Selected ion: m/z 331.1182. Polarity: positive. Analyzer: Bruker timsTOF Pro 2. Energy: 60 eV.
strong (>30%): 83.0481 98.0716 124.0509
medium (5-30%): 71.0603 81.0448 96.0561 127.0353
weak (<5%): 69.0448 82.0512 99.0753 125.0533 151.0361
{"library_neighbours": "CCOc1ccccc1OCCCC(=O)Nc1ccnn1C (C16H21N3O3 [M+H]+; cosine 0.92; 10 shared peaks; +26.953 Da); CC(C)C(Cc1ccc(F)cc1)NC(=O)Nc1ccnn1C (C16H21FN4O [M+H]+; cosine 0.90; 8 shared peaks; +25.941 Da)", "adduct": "[M+H]+", "candidate_formulas": "C14H14F4N4O (+1.7 ppm), C11H24ClFN4S2 (-1.7 ppm), C14H17F3N4S (-5.1 ppm); 70 CHNOPSFCl formulas within 10 ppm", "formula": "C14H14F4N4O", "fragments": "124.0509 C5H6N3O+, 98.0716 C4H8N3+, 96.0561 C4H6N3+, 81.0448 C4H5N2+, 69.0448 C3H5N2+", "name": "3-(1-methyl-1H-pyrazol-5-yl)-1-[1,1,1-trifluoro-2-(4-fluorophenyl)propan-2-yl]urea", "smiles": "Cn1nccc1NC(=O)NC(C)(c1ccc(F)cc1)C(F)(F)F"}
